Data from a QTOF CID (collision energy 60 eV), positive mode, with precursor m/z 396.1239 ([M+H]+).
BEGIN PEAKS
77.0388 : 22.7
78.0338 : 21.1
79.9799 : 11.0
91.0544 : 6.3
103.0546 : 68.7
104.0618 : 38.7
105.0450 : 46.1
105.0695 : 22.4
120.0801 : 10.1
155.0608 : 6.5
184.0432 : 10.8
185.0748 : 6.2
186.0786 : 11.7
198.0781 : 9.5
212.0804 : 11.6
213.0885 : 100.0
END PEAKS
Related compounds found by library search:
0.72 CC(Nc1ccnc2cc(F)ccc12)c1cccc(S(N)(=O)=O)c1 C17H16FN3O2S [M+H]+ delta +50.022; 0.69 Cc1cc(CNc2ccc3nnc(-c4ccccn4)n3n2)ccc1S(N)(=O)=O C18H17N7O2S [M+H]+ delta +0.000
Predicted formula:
C18H17N7O2S
Diagnostic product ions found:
91.0544 = benzyl/tropylium; 77.0388 = phenyl
Calc. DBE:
14
What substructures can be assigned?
sulfonamide, benzene ring, pyridine
Report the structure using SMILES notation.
CC(Nc1ccc2nnc(-c3ccccn3)n2n1)c1cccc(S(N)(=O)=O)c1
Which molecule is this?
3-(1-{[3-(pyridin-2-yl)-[1,2,4]triazolo[4,3-b]pyridazin-6-yl]amino}ethyl)benzene-1-sulfonamide
